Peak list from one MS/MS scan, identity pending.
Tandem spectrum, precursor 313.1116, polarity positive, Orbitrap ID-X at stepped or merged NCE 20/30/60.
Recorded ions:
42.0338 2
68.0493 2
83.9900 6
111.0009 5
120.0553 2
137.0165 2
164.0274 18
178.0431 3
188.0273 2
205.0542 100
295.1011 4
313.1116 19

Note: [M+H]+ assumed; M = 313.1116 - 1.0073 = 312.1043 Da.
Formula: C16H16N4OS, -0.5 ppm, RDBE 11 (one of 26 candidates at 5 ppm).
Fragment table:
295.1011 C16H15N4S+, loss of water (H2O)
205.0542 C9H9N4S+, loss of C7H8O
111.0009 C4H3N2S+, loss of C12H14N2O
Record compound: 2-(3,5-dimethyl-1H-pyrazol-1-yl)-3-[(4-methoxyphenyl)sulfanyl]pyrazine [C16H16N4OS] COc1ccc(Sc2nccnc2-n2nc(C)cc2C)cc1
